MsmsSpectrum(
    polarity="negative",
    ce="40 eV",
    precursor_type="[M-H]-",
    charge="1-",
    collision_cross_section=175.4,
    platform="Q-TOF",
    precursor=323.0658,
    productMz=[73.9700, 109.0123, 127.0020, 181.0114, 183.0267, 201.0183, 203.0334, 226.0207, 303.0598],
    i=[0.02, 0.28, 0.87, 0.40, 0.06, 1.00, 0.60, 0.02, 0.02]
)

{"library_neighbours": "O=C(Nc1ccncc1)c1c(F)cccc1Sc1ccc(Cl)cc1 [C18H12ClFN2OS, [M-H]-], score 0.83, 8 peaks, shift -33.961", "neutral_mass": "324.0733", "formula": "C18H13FN2OS", "fragments": "203.0334 C12H8FS-, 201.0183 C12H6FS-, 181.0114 C12H5S-, 127.0020 C6H4FS-, 109.0123 C6H5S-", "groups": "amide, benzene ring, pyridine, aryl fluoride", "smiles": "O=C(Nc1ccncc1)c1c(F)cccc1Sc1ccccc1"}
